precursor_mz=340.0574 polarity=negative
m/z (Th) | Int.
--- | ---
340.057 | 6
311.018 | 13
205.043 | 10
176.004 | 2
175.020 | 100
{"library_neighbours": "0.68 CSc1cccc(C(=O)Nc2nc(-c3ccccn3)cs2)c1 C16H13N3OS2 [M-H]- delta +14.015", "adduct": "[M-H]-", "neutral_mass": "341.0657", "candidate_formulas": "C12H15F4N3S2 (+1.0 ppm), C17H9F6N (+2.2 ppm), C9H16F5N3OS2 (-2.4 ppm), C17H15N3OS2 (-2.9 ppm), C15H6F3N7 (+2.9 ppm); 49 CHNOPSFCl formulas within 5 ppm", "formula": "C17H15N3OS2", "fragments": "311.018 C15H9N3OS2-, 205.043 C10H9N2OS-", "smiles": "CCSc1ccc(C(=O)Nc2nc(-c3cccnc3)cs2)cc1", "instrument": "Orbitrap ID-X", "collision_energy": "NCE 45%"}
